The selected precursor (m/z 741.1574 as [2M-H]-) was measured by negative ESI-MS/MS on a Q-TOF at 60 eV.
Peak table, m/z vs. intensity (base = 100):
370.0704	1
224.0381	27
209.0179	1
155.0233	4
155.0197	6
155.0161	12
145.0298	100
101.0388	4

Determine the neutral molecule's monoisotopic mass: 371.0827
Which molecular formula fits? C19H17NO5S
Main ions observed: 224.0381 C10H10NO3S-; 155.0161 C7H7O2S-; 145.0298 C9H5O2-; 101.0388 C8H5-
Substructures: amide; sulfone; benzene ring
Which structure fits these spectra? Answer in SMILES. CC(NC(=O)c1cc(=O)c2ccccc2o1)c1ccc(S(C)(=O)=O)cc1
Name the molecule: N-[1-(4-methanesulfonylphenyl)ethyl]-4-oxo-4H-chromene-2-carboxamide
